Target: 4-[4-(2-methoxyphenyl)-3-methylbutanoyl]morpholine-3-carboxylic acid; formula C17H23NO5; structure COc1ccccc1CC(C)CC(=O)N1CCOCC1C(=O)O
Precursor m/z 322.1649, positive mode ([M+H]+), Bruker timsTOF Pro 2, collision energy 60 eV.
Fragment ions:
86.061	11	C4H8NO+
91.055	100	C7H7+
93.071	8	C7H9+
115.055	9	C9H7+
121.066	52	C8H9O+
130.078	3	C10H10+
141.071	5	C11H9+
158.074	19	C11H10O+
Collision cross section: 173.3
